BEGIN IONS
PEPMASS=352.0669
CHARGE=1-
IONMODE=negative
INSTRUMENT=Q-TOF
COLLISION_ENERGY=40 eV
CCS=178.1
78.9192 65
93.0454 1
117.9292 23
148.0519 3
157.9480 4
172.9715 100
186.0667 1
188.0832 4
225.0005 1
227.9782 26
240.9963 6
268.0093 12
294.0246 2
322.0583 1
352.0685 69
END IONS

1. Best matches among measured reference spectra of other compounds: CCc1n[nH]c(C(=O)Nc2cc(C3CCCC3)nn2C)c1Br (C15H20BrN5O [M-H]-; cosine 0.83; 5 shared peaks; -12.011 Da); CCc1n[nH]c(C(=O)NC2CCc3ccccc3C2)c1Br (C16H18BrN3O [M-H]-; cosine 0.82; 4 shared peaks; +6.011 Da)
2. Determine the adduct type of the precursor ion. [M-H]-
3. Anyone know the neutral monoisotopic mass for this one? 353.0739
4. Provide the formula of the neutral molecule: C15H20BrN3O2
5. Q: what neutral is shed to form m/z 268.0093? C5H8O
6. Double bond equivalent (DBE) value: 7
7. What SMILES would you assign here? CCc1n[nH]c(C(=O)N2CC3(CCCO3)C2C2CC2)c1Br
